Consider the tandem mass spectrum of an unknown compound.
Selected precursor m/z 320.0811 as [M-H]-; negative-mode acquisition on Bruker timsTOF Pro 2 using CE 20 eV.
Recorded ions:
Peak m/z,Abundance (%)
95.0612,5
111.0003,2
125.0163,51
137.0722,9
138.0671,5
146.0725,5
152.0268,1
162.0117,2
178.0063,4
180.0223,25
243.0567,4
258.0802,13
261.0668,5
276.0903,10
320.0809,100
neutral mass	321.0880
precursor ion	C15H15ClN3O3-
neutral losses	CO2 (carbon dioxide) to 276.0903
formula	C15H16ClN3O3
rdbe	9
smiles	Cc1cc(C(=O)N(CC(=O)O)Cc2ccc(Cl)cc2)nn1C
